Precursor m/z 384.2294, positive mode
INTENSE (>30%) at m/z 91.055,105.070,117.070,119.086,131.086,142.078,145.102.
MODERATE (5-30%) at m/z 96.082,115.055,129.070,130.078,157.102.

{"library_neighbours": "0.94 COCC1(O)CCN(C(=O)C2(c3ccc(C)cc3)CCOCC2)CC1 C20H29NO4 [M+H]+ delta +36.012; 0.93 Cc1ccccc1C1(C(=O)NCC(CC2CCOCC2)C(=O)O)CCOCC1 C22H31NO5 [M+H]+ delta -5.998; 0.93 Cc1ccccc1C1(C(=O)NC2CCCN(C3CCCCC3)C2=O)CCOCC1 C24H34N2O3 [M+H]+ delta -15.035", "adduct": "[M+H]+", "formula": "C22H29N3O3", "fragments": "142.078 C11H10+; 131.086 C10H11+; 119.086 C9H11+; 117.070 C9H9+; 105.070 C8H9+", "groups": "amide, alcohol, benzene ring, imidazole", "smiles": "Cc1ccccc1C1(C(=O)NC2CC(Cn3ccnc3)CC2O)CCOCC1", "name": "rac-N-[(1R,2R)-2-hydroxy-4-[(1H-imidazol-1-yl)methyl]cyclopentyl]-4-(2-methylphenyl)oxane-4-carboxamide", "instrument": "Bruker timsTOF Pro 2", "collision_energy": "60 eV", "ccs": "190.3"}
